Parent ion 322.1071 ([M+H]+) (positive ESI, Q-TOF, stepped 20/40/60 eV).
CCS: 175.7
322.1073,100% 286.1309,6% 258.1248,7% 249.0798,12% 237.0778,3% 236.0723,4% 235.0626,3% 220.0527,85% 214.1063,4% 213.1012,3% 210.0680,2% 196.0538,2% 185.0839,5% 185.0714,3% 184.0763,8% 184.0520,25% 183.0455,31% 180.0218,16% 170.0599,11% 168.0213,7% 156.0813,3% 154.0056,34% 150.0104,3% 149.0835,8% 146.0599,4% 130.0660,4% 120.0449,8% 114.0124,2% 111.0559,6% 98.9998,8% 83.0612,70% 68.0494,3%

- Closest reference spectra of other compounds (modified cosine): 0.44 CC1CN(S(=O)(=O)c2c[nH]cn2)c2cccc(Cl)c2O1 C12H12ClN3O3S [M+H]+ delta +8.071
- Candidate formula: C14H16ClN5O2
- Structure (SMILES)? CC1CN(Cc2cn(CC(N)=O)nn2)c2cccc(Cl)c2O1
